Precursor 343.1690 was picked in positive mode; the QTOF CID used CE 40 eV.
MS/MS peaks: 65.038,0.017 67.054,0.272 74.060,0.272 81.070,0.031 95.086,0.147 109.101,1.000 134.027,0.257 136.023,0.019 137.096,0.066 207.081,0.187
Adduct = [M+H]+
Neutral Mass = 342.1613
Precursor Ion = C16H27N2O4S+
Fragments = 109.101 C8H13+; 74.060 C3H8NO+; 67.054 C5H7+
Formula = C16H26N2O4S
Rdbe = 5
Groups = amide
Smiles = CNC(=O)CC1CS(=O)(=O)CCN1C(=O)CC1CC2CCC1C2
